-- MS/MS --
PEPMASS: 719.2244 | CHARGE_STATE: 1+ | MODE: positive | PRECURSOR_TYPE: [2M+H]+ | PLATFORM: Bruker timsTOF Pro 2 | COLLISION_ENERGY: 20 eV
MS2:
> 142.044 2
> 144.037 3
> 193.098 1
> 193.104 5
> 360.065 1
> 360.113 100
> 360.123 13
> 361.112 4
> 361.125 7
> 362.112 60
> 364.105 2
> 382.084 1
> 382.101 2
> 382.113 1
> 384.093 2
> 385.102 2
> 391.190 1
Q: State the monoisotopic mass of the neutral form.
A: 359.1070
Q: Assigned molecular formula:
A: C15H22ClN3O3S
Q: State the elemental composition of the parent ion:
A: C30H45Cl2N6O6S2+
Q: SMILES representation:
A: CCS(=O)(=O)N1CCC(NC(=O)NCc2ccccc2Cl)CC1
